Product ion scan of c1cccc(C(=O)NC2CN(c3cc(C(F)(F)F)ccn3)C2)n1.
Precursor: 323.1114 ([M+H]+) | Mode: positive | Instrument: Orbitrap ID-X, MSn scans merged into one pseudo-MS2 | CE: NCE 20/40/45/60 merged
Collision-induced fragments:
large (above 30% of base peak): m/z 175.0478 [C7H6F3N2+]	201.0633 [C9H8F3N2+]	323.1113 [C15H14F3N4O+]
medium (5-30%): m/z 51.0229	75.0040	78.0337 [C5H4N+]	96.0442	104.0130 [C6H2NO+]	124.0391	126.0148 [C6H2F2N+]	131.0602 [C8H7N2+]	132.0680 [C8H8N2+]	146.0211 [C6H3F3N+]	149.0708 [C8H9N2O+]	161.0708 [C9H9N2O+]	164.0316	181.0571 [C9H7F2N2+]	244.0692 [C10H9F3N3O+]
small (below 5%): m/z 80.0492 [C5H6N+]	305.1009 [C15H12F3N4+]
